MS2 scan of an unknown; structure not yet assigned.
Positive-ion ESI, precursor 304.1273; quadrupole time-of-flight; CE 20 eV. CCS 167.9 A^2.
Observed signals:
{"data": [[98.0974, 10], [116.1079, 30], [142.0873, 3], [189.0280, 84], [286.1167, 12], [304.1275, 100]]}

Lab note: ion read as [M+H]+, so M = 304.1273 - 1.0073 = 303.1200 Da.
Formula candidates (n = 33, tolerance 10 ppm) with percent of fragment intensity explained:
C13H16F3N3O2 +1.9 ppm, 100%
C11H13N9O2 +2.6 ppm, 100%
C9H18N7O3P -2.8 ppm, 100%
C15H17N3O4 -6.2 ppm, 100%
Coverage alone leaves C13H16F3N3O2 and C11H13N9O2 tied. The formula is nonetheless C13H16F3N3O2 (+1.9 ppm, RDBE 6).
Reading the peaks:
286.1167 C13H15F3N3O+, loss of water (H2O)
189.0280 C7H4F3N2O+, loss of C6H13NO
142.0873 C7H12NO2+, loss of C6H5F3N2
116.1079 C6H14NO+, loss of C7H3F3N2O
98.0974 C6H12N+, loss of C7H5F3N2O2
Confirmed: O=C(Nc1ccc(C(F)(F)F)nc1)N1CCCC(O)CC1 (C13H16F3N3O2).
